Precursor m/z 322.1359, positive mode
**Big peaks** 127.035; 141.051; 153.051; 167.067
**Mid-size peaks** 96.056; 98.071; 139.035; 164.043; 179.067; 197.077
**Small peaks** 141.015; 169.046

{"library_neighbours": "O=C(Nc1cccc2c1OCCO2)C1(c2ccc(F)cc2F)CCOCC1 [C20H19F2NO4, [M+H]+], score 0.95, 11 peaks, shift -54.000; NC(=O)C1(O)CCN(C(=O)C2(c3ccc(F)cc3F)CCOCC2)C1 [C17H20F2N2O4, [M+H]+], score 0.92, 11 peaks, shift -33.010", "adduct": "[M+H]+", "candidate_formulas": "C16H17F2N3O2 (-0.8 ppm), C7H19F3N7O2P (-1.2 ppm), C11H20F5N3S (-3.7 ppm), C19H19N3S (-4.2 ppm); 23 CHNOPSFCl formulas within 5 ppm", "formula": "C16H17F2N3O2", "smiles": "Cn1cc(NC(=O)C2(c3ccc(F)cc3F)CCOCC2)cn1", "name": "4-(2,4-difluorophenyl)-N-(1-methyl-1H-pyrazol-4-yl)oxane-4-carboxamide", "instrument": "Orbitrap ID-X", "collision_energy": "NCE 45%"}
